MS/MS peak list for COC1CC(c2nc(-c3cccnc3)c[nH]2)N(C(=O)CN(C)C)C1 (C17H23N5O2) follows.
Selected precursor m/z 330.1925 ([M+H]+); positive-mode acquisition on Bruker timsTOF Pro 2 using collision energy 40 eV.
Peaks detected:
strong (>30%): 196.0875 [C12H10N3+]
medium (5-30%): 146.0721 [C8H8N3+] 158.0728 [C9H8N3+] 172.0883 [C10H10N3+] 225.1144 [C13H13N4+] 253.1098 [C14H13N4O+] 285.1353 [C15H17N4O2+]
weak (<5%): 169.0772 [C11H9N2+] 184.0881 [C11H10N3+] 186.0680 [C10H8N3O+] 211.0977 [C12H11N4+]
